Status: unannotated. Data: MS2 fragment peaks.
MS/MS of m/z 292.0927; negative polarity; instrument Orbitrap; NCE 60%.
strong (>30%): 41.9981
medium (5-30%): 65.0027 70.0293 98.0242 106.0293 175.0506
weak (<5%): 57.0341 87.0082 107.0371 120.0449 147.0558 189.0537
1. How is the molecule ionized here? [M-H]-
2. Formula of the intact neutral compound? C13H15N3O5
3. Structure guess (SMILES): Cc1cc(C(=O)NCC(C)(O)C(=O)O)c2c(C)noc2n1
